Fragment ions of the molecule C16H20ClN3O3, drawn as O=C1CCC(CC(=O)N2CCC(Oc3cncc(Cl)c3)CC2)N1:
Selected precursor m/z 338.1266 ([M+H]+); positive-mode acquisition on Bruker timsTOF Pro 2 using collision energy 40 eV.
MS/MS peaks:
strong (>30%): 130.006
medium (5-30%): 84.045 84.081 126.092 209.129
weak (<5%): 94.029 213.080 237.079
CCS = 170.8
